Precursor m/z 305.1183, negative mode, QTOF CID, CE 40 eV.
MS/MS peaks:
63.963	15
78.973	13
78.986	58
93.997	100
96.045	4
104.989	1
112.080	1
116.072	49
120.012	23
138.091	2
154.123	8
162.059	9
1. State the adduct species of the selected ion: [M-H]-
2. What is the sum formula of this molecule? C12H22N2O5S
3. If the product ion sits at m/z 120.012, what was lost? C9H15NO3
4. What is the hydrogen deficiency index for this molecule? 3
5. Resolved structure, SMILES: CC(C)N(CC(=O)O)C(=O)C1CCN(S(C)(=O)=O)CC1
